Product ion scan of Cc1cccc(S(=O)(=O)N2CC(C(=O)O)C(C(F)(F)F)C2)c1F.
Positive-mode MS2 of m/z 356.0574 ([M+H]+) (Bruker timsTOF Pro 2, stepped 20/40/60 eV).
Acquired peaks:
MZ=83.0295|INT=207
MZ=89.0392|INT=28
MZ=109.0455|INT=1000
MZ=125.0405|INT=121
MZ=137.0214|INT=30
MZ=138.0537|INT=74
MZ=166.0485|INT=138
MZ=173.0075|INT=257
MZ=174.0719|INT=24
MZ=258.0904|INT=619
MZ=310.0528|INT=49
MZ=338.0472|INT=305
MZ=340.0446|INT=32
MZ=356.0577|INT=94
CCS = 163.1
